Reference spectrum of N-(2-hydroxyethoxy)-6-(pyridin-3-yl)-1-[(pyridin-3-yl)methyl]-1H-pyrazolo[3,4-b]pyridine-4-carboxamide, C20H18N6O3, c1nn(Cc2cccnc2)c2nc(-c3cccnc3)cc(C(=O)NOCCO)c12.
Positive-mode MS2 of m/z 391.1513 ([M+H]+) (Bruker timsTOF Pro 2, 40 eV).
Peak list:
287.117:100 313.120:15 286.110:12 92.050:7 329.116:6 250.073:5 314.116:3 259.099:3 331.130:3
